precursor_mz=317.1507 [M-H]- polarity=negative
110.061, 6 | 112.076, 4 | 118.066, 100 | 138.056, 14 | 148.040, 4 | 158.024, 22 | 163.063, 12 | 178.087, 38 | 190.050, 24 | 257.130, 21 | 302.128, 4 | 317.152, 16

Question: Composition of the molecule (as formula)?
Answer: C17H22N2O4
Question: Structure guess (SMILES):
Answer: COC(=O)C(C)c1ccc(NC(=O)C2CCCCC(=O)N2)cc1
Question: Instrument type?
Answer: Bruker timsTOF Pro 2
Question: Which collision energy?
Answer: 40 eV
Question: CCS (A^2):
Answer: 187.4
